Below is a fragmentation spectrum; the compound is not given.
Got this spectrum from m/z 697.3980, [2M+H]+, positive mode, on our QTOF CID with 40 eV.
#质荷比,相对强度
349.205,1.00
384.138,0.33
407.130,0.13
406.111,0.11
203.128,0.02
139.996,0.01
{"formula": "C21H24N4O", "smiles": "N#Cc1ccc(NCC2CCCN2C(=O)CCCc2ccccc2)cn1", "name": "5-({[(2R)-1-(4-phenylbutanoyl)pyrrolidin-2-yl]methyl}amino)pyridine-2-carbonitrile"}
